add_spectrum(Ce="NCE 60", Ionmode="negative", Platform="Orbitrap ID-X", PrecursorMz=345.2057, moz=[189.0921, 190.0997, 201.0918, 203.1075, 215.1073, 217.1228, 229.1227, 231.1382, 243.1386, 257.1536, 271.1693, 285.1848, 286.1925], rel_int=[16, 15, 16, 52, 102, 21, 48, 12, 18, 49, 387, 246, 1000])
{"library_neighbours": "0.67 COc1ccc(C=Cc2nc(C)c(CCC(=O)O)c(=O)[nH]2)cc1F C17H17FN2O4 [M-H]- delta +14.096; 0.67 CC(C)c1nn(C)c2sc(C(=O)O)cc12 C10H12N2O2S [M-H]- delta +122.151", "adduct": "[M-H]-", "neutral_mass": "346.2144", "candidate_formulas": "C12H29F3N6S (+0.9 ppm), C19H32F2OS (-3.5 ppm), C21H30O4 (-4.1 ppm); 13 CHNOPSFCl formulas within 5 ppm", "formula": "C21H30O4", "name": "Methyl Carnosate", "smiles": "COC(=O)C12CCCC(C)(C)C1CCc1cc(C(C)C)c(O)c(O)c12", "reported_from": "Salvia officinalis, Salvia rosmarinus, Salvia lanigera"}
